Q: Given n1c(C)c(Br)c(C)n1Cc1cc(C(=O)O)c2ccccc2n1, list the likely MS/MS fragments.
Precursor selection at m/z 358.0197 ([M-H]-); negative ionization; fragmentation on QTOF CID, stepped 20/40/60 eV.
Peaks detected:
# STRONG (over 30%)
314.030, 172.972
# MEDIUM (5 to 30%)
78.919, 358.022
CCS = 181.0
